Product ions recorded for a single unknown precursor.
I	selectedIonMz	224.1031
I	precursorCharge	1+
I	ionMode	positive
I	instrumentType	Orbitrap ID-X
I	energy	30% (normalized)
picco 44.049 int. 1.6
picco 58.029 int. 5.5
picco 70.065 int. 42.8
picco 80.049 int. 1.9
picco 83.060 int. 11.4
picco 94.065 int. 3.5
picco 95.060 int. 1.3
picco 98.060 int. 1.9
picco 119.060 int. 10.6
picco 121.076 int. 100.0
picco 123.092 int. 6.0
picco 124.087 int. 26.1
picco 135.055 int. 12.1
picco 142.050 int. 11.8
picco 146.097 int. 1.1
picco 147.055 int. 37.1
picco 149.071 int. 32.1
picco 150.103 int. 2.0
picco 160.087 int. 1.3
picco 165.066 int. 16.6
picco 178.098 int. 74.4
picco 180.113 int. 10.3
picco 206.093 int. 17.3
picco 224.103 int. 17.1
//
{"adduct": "[M+H]+", "neutral_mass": "223.0957", "precursor_ion": "C10H14N3O3+", "fragments": "178.098 C9H12N3O+; 149.071 C8H9N2O+; 147.055 C8H7N2O+; 121.076 C7H9N2+; 70.065 C4H8N+", "neutral_losses": "CH2O2 (formic acid (or H2O + CO)) to 178.098", "diagnostic_ions": "70.065 = pyrrolinium (proline/pyrrolidine immonium)", "formula": "C10H13N3O3", "rdbe": "6", "groups": "carboxylic acid; lactam; pyrazole", "smiles": "CN1C(=O)CC(C(=O)O)C1c1cnn(C)c1", "name": "1-methyl-2-(1-methyl-1H-pyrazol-4-yl)-5-oxopyrrolidine-3-carboxylic acid"}
